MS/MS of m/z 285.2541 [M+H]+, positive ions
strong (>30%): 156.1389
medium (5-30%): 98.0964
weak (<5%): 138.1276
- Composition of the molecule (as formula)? C16H32N2O2
- Write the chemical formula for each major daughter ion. 156.1389 C9H18NO+, 98.0964 C6H12N+
- Total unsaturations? 2
- Structural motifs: alcohol; tertiary amine; piperidine
- Give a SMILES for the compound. CC(O)CN1CCC(CN(C)CC2CCCCO2)CC1
- Proposed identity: 1-[4-({methyl[(oxan-2-yl)methyl]amino}methyl)piperidin-1-yl]propan-2-ol
- MS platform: Bruker timsTOF Pro 2
- CE: 40 eV
- CCS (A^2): 164.0
